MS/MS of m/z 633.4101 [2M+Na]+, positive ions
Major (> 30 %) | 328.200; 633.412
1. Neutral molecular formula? C17H27N3O2
2. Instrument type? Bruker timsTOF Pro 2
3. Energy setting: 20 eV
4. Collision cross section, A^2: 248.5
